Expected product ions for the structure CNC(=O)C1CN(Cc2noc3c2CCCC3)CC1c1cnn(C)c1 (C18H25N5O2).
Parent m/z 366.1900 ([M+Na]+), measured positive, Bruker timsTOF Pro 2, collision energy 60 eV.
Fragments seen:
minor (below 5%): [93.057 [C6H7N+]]
moderate (5-30%): [80.050 [C5H6N+],92.050 [C6H6N+],94.066 [C6H8N+],106.064 [C7H8N+],107.061 [C6H7N2+],108.081 [C7H10N+],109.076 [C6H9N2+],120.069 [C7H8N2+],121.077 [C7H9N2+],136.089 [C7H10N3+],147.081,147.093 [C9H11N2+],149.072 [C8H9N2O+],161.071 [C9H9N2O+],162.104 [C9H12N3+],178.098 [C9H12N3O+]]
major (above 30% of base peak): [95.061 [C5H7N2+],133.077 [C8H9N2+],135.092 [C8H11N2+]]
Collision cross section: 194.1
